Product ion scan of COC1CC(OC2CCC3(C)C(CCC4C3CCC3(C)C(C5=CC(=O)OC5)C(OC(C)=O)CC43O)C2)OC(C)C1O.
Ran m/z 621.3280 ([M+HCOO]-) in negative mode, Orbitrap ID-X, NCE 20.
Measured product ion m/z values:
{"mz": [59.0134, 105.0192, 497.2896, 515.3001], "int": [78, 10, 100, 62], "label": ["C2H3O2-", "", "C30H41O6-", "C30H43O7-"]}
